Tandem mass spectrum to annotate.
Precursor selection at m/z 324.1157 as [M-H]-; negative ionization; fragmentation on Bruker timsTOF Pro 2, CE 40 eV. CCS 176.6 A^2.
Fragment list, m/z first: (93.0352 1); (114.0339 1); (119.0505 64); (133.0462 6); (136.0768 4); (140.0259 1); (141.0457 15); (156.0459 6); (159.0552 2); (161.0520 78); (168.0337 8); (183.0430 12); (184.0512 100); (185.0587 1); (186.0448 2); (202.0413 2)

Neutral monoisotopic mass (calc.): 325.1227
Which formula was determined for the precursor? C18H15FN3O2-
Give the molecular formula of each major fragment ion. 184.0512 C10H6N3O-; 161.0520 C9H6FN2-; 119.0505 C8H7O-
Assignment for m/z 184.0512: C10H6N3O-
Neutral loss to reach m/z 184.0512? C8H9FO
Anyone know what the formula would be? C18H16FN3O2
How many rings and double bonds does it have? 12
Functional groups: amide; phenol; benzene ring; pyrazole; aryl fluoride
Give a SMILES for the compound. CC(NC(=O)c1c[nH]nc1-c1ccccc1F)c1cccc(O)c1
